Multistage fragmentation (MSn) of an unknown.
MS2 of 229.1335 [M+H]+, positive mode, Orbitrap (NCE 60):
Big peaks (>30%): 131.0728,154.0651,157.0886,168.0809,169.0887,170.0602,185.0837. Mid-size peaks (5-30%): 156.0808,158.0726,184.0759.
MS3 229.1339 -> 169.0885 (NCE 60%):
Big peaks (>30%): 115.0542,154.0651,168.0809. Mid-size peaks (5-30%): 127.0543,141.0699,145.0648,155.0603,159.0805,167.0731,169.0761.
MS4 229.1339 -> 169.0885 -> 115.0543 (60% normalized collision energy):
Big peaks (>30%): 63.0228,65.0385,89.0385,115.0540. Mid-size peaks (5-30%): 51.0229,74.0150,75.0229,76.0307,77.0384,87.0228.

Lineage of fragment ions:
C14H17N2O+ -(C2H6NO)-> C12H11N+
Which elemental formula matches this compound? C14H16N2O
Connectivity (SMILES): COc1ccc2[nH]cc(C3=CCNCC3)c2c1
